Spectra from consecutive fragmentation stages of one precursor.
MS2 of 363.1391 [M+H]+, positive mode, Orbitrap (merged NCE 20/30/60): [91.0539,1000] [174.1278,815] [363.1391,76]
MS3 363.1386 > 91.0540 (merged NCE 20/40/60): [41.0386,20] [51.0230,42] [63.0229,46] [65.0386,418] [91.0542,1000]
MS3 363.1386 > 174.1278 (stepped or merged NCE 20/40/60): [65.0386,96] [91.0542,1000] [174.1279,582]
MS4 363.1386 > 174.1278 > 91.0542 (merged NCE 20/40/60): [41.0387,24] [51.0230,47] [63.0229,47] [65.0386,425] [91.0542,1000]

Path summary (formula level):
C20H25Cl2N2+ -(C13H18Cl2N2)-> C7H7+
C20H25Cl2N2+ -(C8H9Cl2N)-> C12H16N+ -(C5H9N)-> C7H7+
{"formula": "C20H24Cl2N2", "smiles": "Clc1ccc(CCNC2CCN(Cc3ccccc3)CC2)c(Cl)c1", "name": "NAE-IN-M22"}
